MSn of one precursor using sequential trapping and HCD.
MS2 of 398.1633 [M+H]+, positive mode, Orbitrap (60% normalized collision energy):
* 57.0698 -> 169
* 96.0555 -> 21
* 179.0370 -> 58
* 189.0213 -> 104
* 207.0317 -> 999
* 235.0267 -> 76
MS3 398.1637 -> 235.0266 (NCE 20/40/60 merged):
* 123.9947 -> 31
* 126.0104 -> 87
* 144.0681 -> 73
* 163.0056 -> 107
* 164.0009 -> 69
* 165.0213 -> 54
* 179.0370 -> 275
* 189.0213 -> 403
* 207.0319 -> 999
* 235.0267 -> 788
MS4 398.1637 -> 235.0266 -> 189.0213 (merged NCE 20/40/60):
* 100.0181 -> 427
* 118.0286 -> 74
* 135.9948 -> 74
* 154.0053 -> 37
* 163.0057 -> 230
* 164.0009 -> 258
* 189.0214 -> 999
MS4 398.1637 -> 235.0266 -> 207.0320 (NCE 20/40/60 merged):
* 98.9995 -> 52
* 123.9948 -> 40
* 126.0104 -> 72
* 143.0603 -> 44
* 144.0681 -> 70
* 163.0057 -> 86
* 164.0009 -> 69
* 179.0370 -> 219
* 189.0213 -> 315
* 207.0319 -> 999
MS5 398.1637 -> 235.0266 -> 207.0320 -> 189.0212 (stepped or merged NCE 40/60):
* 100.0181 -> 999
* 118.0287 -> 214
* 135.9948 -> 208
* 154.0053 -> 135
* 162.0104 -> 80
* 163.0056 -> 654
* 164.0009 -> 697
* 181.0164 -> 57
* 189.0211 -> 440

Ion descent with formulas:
C22H25ClN3O2+ -(C11H17N)-> C11H8ClN2O2+ -(CH2O2)-> C10H6ClN2+
C22H25ClN3O2+ -(C11H17N)-> C11H8ClN2O2+ -(CO)-> C10H8ClN2O+ -(H2O)-> C10H6ClN2+
Anyone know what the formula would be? C22H24ClN3O2
Assigned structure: Cc1cccc(NC(=O)CCc2nc3cc(Cl)ccc3n(CC(C)C)c2=O)c1
